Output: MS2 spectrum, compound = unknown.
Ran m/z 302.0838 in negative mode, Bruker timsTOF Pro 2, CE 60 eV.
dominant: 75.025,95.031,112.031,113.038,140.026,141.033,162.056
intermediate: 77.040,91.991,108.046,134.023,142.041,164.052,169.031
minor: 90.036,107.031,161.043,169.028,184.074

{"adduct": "[M-H]-", "formula": "C16H14FNO4", "smiles": "C1CC(C(=O)O)N(C(=O)c2ccc(-c3ccccc3F)o2)C1"}
